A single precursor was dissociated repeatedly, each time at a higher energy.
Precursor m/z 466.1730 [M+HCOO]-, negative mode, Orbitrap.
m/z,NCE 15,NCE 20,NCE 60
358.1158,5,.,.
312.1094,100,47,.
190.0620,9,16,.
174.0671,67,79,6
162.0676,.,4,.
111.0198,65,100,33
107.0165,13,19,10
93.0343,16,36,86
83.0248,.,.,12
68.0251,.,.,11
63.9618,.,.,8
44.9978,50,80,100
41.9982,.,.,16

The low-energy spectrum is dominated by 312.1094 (C15H14N5O3-), the high-energy spectrum by 44.9978 (CHO2-).
Note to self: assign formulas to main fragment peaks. 312.1094 C15H14N5O3-, 174.0671 C9H8N3O-, 111.0198 C4H3N2O2-, 93.0343 C6H5O-, 83.0248 C3H3N2O-, 68.0251 C2H2N3-, 44.9978 CHO2-, 41.9982 CNO-. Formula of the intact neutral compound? C22H23N5O4. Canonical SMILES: N1(C(=O)CNC(=O)OCc2ccccc2)CC(n2cc(COc3ccccc3)nn2)C1.
